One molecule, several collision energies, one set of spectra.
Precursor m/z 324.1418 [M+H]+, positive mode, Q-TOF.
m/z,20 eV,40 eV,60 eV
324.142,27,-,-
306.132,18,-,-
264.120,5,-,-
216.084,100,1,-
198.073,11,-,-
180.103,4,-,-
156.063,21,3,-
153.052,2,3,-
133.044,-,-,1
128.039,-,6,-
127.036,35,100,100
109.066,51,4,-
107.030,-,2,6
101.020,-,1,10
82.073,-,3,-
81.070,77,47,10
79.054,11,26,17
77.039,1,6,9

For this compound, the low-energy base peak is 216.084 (C10H12F2NO2+) and the high-energy base peak is 127.036 (C7H5F2+).
- Which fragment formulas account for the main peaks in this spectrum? 306.132 C17H18F2NO2+, 216.084 C10H12F2NO2+, 198.073 C10H10F2NO+, 156.063 C8H8F2N+, 127.036 C7H5F2+, 81.070 C6H9+, 79.054 C6H7+
- What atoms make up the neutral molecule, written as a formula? C17H19F2NO3
- Annotation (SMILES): O=C(O)CCN(Cc1ccc(F)c(F)c1)C(=O)C1CC1C1CC1
